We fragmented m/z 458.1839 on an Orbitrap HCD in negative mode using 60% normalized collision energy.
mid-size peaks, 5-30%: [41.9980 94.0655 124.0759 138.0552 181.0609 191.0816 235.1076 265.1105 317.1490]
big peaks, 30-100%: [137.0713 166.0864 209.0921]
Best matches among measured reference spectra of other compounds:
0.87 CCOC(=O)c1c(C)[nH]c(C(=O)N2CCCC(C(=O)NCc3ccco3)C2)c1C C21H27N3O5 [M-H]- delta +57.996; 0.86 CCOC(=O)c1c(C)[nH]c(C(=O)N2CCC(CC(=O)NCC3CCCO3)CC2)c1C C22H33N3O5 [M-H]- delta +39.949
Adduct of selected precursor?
[M-H]-
Molecular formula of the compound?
C24H30ClN3O4
Class-specific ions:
41.9980 = cyanate
Propose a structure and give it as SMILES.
c1(C(=O)N2CCC(CC(=O)NCc3ccccc3Cl)CC2)[nH]c(C)c(C(=O)OCC)c1C
